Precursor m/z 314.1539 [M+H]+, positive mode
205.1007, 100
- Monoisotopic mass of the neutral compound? 313.1460
- Which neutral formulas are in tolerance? C14H23N3O3S (+2.0 ppm), C9H18F3N7O2 (-2.5 ppm), C12H28NO4PS (-3.3 ppm), C10H22F2N5O2P (-4.1 ppm); 18 CHNOPSFCl formulas within 5 ppm
- MolecularFormula: C14H23N3O3S
- Assigned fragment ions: 205.1007 C8H17N2O2S+
- Structural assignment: Cc1cccnc1OCC1CCN(S(=O)(=O)N(C)C)CC1
- Instrument: Orbitrap ID-X
- Which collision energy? NCE 15%
